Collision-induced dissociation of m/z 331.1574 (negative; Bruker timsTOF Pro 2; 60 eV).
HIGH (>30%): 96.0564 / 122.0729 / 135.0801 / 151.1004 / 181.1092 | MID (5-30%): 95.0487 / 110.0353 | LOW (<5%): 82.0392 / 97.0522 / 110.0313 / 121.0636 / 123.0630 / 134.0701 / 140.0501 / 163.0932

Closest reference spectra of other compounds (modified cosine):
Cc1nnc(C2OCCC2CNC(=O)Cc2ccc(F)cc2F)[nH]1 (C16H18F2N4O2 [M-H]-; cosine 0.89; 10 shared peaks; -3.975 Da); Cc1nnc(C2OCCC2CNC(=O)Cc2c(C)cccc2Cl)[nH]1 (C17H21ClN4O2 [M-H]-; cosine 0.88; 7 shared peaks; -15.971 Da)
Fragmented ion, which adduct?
[M-H]-
So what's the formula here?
C17H21FN4O2
Annotated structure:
Cc1ccc(F)c(CC(=O)NCC2CCOC2c2nnc(C)[nH]2)c1
